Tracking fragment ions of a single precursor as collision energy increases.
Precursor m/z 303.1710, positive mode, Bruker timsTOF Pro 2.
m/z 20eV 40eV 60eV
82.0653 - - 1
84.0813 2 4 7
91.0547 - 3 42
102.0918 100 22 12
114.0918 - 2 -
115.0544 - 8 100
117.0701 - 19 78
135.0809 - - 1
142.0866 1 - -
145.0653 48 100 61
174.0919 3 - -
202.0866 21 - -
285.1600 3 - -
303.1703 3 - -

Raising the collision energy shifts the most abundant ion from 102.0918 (C5H12NO+) to 115.0544 (C9H7+).
Q: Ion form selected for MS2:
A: [M+H]+
Q: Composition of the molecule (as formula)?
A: C17H22N2O3
Q: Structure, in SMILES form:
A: O=C(NCC(=O)N1CCC(CO)C1)c1ccc2c(c1)CCC2
Q: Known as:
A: N-{2-[3-(hydroxymethyl)pyrrolidin-1-yl]-2-oxoethyl}-2,3-dihydro-1H-indene-5-carboxamide
